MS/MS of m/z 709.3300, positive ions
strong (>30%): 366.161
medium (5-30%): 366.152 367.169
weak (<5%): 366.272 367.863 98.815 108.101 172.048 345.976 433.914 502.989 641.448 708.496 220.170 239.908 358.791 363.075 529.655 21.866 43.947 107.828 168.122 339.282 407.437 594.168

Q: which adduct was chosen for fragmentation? [2M+Na]+. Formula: C19H22FN3O2. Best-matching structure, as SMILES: O=C(C1CCCN1Cc1cc(F)cc2cccnc12)N1CCOCC1. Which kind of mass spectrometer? Bruker timsTOF Pro 2. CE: stepped 20/40/60 eV. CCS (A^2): 241.4.
